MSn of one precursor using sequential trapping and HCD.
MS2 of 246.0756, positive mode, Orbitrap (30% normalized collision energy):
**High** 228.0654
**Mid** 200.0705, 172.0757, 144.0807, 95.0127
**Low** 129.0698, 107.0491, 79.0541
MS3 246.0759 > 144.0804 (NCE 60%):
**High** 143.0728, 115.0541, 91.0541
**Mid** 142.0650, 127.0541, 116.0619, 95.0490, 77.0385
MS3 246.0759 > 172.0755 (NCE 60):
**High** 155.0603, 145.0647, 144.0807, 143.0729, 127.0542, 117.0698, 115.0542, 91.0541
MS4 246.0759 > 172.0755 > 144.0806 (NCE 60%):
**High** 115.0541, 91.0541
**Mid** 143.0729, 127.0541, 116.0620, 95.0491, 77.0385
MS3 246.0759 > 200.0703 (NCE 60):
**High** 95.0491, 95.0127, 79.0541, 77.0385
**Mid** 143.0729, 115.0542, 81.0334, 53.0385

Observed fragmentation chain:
C13H12NO4+ -(C3H2O4)-> C10H10N+
C13H12NO4+ -(C2H2O3)-> C11H10NO+ -(CO)-> C10H10N+
C13H12NO4+ -(CH2O2)-> C12H10NO2+
Give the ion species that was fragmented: [M+H]+. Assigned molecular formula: C13H11NO4. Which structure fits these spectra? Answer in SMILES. c1cc(C)c(NC(=O)c2ccco2)cc1C(=O)O.
